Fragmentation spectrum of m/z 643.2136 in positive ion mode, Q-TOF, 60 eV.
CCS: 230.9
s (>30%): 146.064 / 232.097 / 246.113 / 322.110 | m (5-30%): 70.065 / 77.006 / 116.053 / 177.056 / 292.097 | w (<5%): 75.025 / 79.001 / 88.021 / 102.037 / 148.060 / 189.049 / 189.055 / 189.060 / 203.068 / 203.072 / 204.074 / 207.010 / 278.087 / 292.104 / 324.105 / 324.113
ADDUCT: [2M+H]+
FORMULA: C16H19NO4S
PRECURSOR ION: C32H39N2O8S2+
SMILES: Cc1cc(=O)oc2cc(OCCN3CCS(=O)CC3)ccc12
